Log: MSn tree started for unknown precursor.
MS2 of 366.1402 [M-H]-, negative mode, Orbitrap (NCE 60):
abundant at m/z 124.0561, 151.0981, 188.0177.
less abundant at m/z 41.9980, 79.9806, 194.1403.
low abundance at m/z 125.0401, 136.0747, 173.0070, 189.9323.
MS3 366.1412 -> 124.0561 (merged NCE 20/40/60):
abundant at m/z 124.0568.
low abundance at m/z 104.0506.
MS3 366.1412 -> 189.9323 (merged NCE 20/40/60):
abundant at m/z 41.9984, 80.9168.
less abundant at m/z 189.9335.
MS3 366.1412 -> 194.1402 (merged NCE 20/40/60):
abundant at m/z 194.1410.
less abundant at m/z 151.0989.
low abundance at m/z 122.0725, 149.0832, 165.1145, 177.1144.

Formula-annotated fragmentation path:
C16H21FN5O2S- -(C7H5FO2S)-> C9H16N5-
Based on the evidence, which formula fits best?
C16H22FN5O2S
Proposed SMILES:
Cc1nc(NCCNS(=O)(=O)c2cc(F)ccc2C)cc(N(C)C)n1
